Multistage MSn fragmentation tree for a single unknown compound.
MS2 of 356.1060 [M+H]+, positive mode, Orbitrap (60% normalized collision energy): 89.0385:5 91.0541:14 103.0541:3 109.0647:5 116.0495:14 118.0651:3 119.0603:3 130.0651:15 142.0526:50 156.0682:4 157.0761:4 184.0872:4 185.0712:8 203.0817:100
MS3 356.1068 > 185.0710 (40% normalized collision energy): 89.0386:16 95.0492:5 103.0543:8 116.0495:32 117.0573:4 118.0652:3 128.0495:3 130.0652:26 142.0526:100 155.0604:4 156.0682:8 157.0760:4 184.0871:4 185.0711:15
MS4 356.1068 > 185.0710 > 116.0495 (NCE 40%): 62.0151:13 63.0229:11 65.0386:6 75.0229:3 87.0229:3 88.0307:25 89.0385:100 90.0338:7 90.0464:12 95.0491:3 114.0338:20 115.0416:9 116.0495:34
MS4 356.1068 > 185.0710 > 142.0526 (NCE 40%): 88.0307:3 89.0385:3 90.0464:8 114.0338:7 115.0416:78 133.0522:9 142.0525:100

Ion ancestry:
C18H18N3O3S+ -(C7H9NO2S)-> C11H9N2O+ -(C2H3O)-> C9H6N2+
FORMULA: C18H17N3O3S
SMILES: Cc1ccc(S(=O)(=O)NC(=O)c2cc(C)n(-c3ccccc3)n2)cc1
